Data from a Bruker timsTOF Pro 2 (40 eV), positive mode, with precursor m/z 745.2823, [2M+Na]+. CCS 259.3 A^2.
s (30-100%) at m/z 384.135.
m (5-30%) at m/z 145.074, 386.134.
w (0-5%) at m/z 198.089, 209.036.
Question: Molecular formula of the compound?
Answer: C18H23N3O3S
Question: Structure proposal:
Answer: COc1ccc(C)c2c1N(S(=O)(=O)c1cn3c(n1)CCCC3)CCC2
